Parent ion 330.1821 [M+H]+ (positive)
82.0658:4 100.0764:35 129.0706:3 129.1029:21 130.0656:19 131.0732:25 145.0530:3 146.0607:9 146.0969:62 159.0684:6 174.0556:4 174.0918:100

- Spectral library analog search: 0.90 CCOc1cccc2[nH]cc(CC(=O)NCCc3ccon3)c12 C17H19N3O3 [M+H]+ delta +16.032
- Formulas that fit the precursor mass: C11H29ClN5O2P (+0.3 ppm), C16H28NO4P (-2.3 ppm), C18H23N3O3 (+2.7 ppm), C10H28ClN7OS (-5.0 ppm), C11H28N3O6P (+9.9 ppm); 35 CHNOPSFCl formulas within 10 ppm
- What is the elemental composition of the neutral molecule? C18H23N3O3
- Can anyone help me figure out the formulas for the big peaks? 174.0918 C11H12NO+; 146.0969 C10H12N+; 100.0764 C5H10NO+
- Tentative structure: CCNC(=O)C1CN(C(=O)Cc2c[nH]c3cccc(OCC)c23)C1
- Annotated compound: 1-[2-(4-ethoxy-1H-indol-3-yl)acetyl]-N-ethylazetidine-3-carboxamide
- Which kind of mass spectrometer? Bruker timsTOF Pro 2
- CE: 40 eV
- CCS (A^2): 183.4
